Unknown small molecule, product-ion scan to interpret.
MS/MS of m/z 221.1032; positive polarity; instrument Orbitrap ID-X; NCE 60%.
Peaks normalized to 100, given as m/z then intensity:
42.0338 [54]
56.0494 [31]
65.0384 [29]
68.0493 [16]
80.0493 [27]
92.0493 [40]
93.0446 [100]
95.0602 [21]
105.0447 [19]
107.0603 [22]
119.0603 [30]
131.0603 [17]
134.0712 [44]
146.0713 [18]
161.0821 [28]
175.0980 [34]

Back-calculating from [M+H]+, 221.1032 - 1.0073 yields a neutral mass of 220.0959 Da.
Mass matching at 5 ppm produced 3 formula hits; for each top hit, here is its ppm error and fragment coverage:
C10H12N4O2 -0.5 ppm, 100%
C10H20OS2 +1.7 ppm, 0%
C5H13ClN8 +3.4 ppm, 34%
Evidence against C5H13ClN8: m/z 175.0980 is matched only by C9H11N4+ from C10H12N4O2.
Scoring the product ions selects C10H12N4O2 (mass error -0.5 ppm, RDBE 7).
Product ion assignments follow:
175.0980 C9H11N4+, loss of formic acid (or H2O + CO) (CH2O2)
161.0821 C8H9N4+, loss of acetic acid (C2H4O2)
95.0602 C5H7N2+, loss of C5H6N2O2
93.0446 C5H5N2+, loss of C5H8N2O2
80.0493 C5H6N+, loss of C5H7N3O2
Our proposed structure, Cc1nn(C)cc1-c1ccn(CC(=O)O)n1, matches the formula C10H12N4O2.
